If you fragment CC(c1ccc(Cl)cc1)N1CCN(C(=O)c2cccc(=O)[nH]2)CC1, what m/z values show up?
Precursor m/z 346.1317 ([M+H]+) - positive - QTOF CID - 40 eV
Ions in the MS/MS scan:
# Mass	I(rel)	Ion
77.040	0.052	C6H5+
94.029	0.204	C5H4NO+
103.055	0.428	C8H7+
121.041	0.085
122.024	0.184	C6H4NO2+
139.032	1.000	C8H8Cl+
165.067	0.481	C8H9N2O2+
190.098	0.049
191.082	0.062	C10H11N2O2+
208.109	0.078	C10H14N3O2+
Collision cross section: 182.5
